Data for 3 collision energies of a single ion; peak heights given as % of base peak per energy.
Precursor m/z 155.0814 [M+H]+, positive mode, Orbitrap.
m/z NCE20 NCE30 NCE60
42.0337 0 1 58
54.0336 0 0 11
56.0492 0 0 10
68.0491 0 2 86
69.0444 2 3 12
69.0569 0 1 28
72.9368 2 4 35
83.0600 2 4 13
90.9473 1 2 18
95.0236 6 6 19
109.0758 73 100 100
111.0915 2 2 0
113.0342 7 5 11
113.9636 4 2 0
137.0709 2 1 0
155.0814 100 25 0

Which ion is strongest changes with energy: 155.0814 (C7H11N2O2+) at the low end, 109.0758 (C6H9N2+) at the high end.
Fragment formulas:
109.0758 C6H9N2+, 95.0236 C4H3N2O+, 83.0600 C4H7N2+
Elemental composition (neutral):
C7H10N2O2
Annotation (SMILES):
Cc1n[nH]c(C)c1CC(=O)O
